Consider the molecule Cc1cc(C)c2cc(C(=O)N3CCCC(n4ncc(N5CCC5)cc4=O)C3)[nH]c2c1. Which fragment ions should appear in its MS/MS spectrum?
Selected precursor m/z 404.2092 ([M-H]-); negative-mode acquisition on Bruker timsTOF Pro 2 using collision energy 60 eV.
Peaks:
- Tall, over 30%: 122.0359 [C5H4N3O-]
- Medium, 5 to 30%: 143.0737 [C10H9N-], 144.0818 [C10H10N-], 150.0673 [C7H8N3O-], 253.1343 [C16H17N2O-]
- Short, up to 5%: 95.0246 [C4H3N2O-]
